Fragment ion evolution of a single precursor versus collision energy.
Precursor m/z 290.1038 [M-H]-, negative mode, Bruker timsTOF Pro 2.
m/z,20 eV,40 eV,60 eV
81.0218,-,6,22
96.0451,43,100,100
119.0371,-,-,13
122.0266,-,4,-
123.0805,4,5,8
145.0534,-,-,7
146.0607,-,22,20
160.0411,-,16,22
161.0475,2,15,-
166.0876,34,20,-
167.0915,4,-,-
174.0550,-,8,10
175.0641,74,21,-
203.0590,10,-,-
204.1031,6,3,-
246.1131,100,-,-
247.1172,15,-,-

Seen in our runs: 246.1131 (C14H16NO3-) tops the low-energy scan, 96.0451 (C5H6NO-) tops the high-energy scan.
FORMULA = C15H17NO5
SMILES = Cc1oc(C(C)C)cc1C(=O)NCc1ccc(C(=O)O)o1
NAME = 5-({[2-methyl-5-(propan-2-yl)furan-3-yl]formamido}methyl)furan-2-carboxylic acid
